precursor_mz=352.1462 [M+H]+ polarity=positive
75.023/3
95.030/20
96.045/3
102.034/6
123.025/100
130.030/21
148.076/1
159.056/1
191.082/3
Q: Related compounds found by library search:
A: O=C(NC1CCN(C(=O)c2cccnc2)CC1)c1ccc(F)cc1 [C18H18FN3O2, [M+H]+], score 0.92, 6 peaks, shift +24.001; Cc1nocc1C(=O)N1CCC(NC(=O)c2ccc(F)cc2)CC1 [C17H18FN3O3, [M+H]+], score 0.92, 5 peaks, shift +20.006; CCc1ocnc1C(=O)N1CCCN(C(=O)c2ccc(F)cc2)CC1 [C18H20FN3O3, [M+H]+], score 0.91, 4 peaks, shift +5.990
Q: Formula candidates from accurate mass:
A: C20H18FN3O2 (+1.8 ppm), C14H26ClF4NS (-6.1 ppm), C15H24F2NO4P (-6.2 ppm), C9H20F3N5O6 (+6.7 ppm); 69 CHNOPSFCl formulas within 10 ppm
Q: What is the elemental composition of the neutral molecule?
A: C20H18FN3O2
Q: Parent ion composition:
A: C20H19FN3O2+
Q: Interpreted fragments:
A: 123.025 C7H4FO+; 95.030 C6H4F+
Q: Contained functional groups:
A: amide, nitrile, benzene ring, piperidine, aryl fluoride
Q: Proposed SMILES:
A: N#Cc1cccc(C(=O)N2CCC(NC(=O)c3ccc(F)cc3)CC2)c1
Q: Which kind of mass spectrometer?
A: Bruker timsTOF Pro 2
Q: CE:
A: 40 eV
Q: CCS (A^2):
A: 186.7
